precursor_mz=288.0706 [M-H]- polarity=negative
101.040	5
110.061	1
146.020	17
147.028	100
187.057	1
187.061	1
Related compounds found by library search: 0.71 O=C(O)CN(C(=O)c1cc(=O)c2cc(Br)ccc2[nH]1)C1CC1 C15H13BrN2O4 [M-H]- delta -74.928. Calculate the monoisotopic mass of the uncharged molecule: 289.0773. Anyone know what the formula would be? C15H15NO3S. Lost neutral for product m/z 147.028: C6H7NO3. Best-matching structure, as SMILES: Cc1c(C(=O)N2CCCC2C(=O)O)sc2ccccc12. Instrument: Bruker timsTOF Pro 2. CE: 40 eV. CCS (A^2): 168.6.
